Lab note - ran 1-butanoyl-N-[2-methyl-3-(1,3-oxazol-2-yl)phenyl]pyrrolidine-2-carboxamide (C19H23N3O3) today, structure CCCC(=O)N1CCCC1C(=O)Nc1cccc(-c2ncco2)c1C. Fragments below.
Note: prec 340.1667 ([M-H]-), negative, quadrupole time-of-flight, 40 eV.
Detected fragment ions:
big peaks:
173.072 [C10H9N2O-]; 270.125 [C15H16N3O2-]
mid-size peaks:
145.077 [C9H9N2-]; 228.114 [C13H14N3O-]; 242.093 [C13H12N3O2-]; 252.114 [C15H14N3O-]
small peaks:
131.061 [C8H7N2-]; 171.056 [C10H7N2O-]; 183.056 [C11H7N2O-]; 268.110 [C15H14N3O2-]
CCS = 187.2
